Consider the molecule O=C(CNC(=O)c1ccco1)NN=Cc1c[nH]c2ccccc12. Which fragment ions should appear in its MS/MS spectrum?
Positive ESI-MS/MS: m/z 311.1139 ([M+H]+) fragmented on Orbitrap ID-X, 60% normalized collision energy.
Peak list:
43.029=3[CH3N2+] 91.054=2 95.012=100[C5H3O2+] 116.049=7[C8H6N+] 118.065=20[C8H8N+] 124.039=6[C6H6NO2+] 130.065=2[C9H8N+] 133.076=2 143.060=31[C9H7N2+] 144.068=3[C9H8N2+] 145.076=7[C9H9N2+] 160.087=8[C9H10N3+]
